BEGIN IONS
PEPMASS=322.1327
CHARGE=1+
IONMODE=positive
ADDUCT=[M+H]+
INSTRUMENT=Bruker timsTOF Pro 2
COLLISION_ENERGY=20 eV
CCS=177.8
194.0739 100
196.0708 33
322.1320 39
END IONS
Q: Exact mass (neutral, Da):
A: 321.1244
Q: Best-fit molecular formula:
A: C16H20ClN3O2
Q: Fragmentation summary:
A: 194.0739 C11H13ClN+
Q: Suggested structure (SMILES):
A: CC1(C)CN(CC(=O)N2CCNC(=O)C2)c2cccc(Cl)c21
